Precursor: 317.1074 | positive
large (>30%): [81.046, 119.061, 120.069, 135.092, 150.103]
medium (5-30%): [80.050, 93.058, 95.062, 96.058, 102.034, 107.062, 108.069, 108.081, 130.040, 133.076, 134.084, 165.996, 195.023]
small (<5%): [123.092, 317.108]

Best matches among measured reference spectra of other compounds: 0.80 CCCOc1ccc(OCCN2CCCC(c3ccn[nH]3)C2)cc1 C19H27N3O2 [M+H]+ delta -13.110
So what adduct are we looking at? [M+H]+
Candidate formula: C15H16N4O2S
Which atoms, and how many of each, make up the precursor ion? C15H17N4O2S+
Main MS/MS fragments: 150.103 C8H12N3+, 135.092 C8H11N2+, 120.069 C7H8N2+, 119.061 C7H7N2+, 81.046 C4H5N2+
Ring/double-bond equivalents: 10
Enter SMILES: N#Cc1ccccc1S(=O)(=O)N1CCCC(c2ccn[nH]2)C1
Structure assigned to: 2-{[3-(1H-pyrazol-5-yl)piperidin-1-yl]sulfonyl}benzonitrile
Which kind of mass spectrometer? Bruker timsTOF Pro 2
Collision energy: 40 eV
CCS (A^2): 164.4
